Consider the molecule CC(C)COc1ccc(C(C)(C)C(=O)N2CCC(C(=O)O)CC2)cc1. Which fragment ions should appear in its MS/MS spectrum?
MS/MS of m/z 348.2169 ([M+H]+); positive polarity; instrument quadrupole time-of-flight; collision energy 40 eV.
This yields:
95.0496 2
107.0498 13
112.0763 2
128.0715 3
135.0813 100
170.1186 18
191.1440 10
